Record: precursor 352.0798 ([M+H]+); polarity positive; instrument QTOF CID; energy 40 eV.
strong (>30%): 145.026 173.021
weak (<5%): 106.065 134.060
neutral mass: 351.0718
formula: C17H12F3NO4
fragments: 173.021 C8H4F3O+; 145.026 C7H4F3+; 134.060 C8H8NO+
smiles: O=C(O)C1CN(C(=O)c2cccc(C(F)(F)F)c2)c2ccccc2O1
